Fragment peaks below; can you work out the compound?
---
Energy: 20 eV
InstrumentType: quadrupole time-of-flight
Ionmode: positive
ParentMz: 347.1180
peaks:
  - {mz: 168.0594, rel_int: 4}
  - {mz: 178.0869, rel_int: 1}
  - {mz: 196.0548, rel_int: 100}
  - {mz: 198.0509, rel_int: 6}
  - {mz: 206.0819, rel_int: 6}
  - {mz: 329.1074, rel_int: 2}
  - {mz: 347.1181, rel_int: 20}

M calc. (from [M+H]+): 347.1180 - 1.0073 = 346.1107 Da
Mass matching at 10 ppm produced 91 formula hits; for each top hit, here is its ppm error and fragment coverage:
C12H21ClF2N2O5 +0.1 ppm, 100%
C11H21F2N2O6P +0.6 ppm, 100%
C13H19FN4O4S -1.1 ppm, 100%
C16H18N4O3S +2.2 ppm, 100%
Equal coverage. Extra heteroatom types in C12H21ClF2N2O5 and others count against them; C16H18N4O3S stands (+2.2 ppm, RDBE 10).
Product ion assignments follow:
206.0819 C11H12NO3+, loss of C5H7N3S
196.0548 C8H10N3OS+, loss of C8H9NO2
168.0594 C7H10N3S+, loss of C9H9NO3
Cleaved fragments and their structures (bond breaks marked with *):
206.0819 *C(C)C(=O)Nc1ccc2c(c1)OCCO2
196.0548 *C(=O)C(C)Sc1nncn1C1CC1
168.0594 *C(C)Sc1nncn1C1CC1
The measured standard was 2-[(4-cyclopropyl-4H-1,2,4-triazol-3-yl)sulfanyl]-N-(2,3-dihydro-1,4-benzodioxin-6-yl)propanamide (C16H18N4O3S), SMILES CC(Sc1nncn1C1CC1)C(=O)Nc1ccc2c(c1)OCCO2.
